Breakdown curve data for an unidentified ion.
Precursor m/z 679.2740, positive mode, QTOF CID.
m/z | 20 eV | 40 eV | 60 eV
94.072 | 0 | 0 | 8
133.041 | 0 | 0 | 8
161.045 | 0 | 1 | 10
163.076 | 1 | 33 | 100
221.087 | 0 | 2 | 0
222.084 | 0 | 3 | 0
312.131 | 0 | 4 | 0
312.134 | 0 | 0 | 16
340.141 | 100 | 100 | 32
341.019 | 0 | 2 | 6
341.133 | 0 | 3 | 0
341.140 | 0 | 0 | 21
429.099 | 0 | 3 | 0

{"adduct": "[2M+H]+", "fragments": "340.141 C17H18N5O3+", "formula": "C17H17N5O3", "smiles": "Cn1nnc2cc(C(=O)NCc3ccc4c(c3)OCCCO4)cnc21"}
